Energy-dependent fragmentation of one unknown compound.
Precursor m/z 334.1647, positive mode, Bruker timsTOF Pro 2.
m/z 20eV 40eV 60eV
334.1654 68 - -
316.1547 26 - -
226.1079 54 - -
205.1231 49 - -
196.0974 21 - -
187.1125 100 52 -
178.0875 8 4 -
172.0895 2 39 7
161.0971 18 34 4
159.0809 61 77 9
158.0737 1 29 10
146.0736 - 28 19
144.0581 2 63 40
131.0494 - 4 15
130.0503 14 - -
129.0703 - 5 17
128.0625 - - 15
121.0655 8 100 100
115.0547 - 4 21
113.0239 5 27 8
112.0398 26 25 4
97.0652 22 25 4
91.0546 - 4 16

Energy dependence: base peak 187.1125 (C13H15O+) at low CE -> 121.0655 (C8H9O+) at high CE.
What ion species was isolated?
[M+H]+
What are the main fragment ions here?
316.1547 C18H22NO4+; 226.1079 C11H16NO4+; 205.1231 C13H17O2+; 196.0974 C10H14NO3+; 187.1125 C13H15O+; 172.0895 C12H12O+; 161.0971 C11H13O+; 159.0809 C11H11O+
Which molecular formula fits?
C18H23NO5
Enter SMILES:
COc1ccc(C2(CNC(=O)C3CC3C(=O)O)CCOCC2)cc1
What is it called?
2-({[4-(4-methoxyphenyl)oxan-4-yl]methyl}carbamoyl)cyclopropane-1-carboxylic acid
